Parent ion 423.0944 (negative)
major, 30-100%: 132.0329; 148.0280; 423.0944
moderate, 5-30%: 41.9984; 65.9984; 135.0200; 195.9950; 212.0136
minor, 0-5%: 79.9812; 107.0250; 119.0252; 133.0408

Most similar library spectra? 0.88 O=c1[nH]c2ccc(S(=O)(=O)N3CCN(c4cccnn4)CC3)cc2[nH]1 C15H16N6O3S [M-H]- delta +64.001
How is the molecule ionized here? [M-H]-
Which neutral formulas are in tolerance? C18H18F2N4O4S (0.0 ppm), C12H18ClFN8O6 (-1.2 ppm), C15H22ClF5N2O2S (+1.4 ppm), C18H16ClF3N6O (-2.2 ppm); 131 CHNOPSFCl formulas within 5 ppm
Give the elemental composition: C18H18F2N4O4S
Which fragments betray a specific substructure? 41.9984 = cyanate
Deduced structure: O=c1[nH]c2ccc(S(=O)(=O)N3CCN(c4ccccc4OC(F)F)CC3)cc2[nH]1
Which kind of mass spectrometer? Orbitrap ID-X, MSn scans merged into one pseudo-MS2
CE: merged NCE 20/40/45/60
